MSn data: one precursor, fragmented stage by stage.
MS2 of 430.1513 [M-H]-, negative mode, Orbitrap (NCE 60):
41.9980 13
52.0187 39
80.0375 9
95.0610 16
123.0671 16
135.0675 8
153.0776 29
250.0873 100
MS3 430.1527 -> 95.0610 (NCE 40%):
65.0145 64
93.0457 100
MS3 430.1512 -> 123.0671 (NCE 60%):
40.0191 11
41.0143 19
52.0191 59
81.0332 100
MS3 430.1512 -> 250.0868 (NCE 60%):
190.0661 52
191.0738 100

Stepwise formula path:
C23H20N5O4- -(C18H13NO4)-> C5H7N4-
C23H20N5O4- -(C7H8N4O2)-> C16H12NO2-
1. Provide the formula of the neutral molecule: C23H21N5O4
2. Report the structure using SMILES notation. COC(=O)c1cccc(C#Cc2cccc(NC(=O)N3CCn4nnc(CO)c4C3)c2)c1
